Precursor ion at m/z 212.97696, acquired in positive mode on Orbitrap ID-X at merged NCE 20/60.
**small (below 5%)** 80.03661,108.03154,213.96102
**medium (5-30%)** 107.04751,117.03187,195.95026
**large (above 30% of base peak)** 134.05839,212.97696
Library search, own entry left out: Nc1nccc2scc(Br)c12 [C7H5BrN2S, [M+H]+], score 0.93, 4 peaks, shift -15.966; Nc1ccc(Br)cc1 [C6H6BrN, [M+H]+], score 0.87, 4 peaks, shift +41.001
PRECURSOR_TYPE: [M+H]+
Exact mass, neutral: 211.9698
Anyone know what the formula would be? C6H5BrN4
Connectivity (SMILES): Nc1[nH]cnc2ncc(Br)c1-2
